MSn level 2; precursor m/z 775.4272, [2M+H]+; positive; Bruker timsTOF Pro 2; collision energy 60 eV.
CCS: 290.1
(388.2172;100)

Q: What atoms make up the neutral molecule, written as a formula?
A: C20H29N5OS
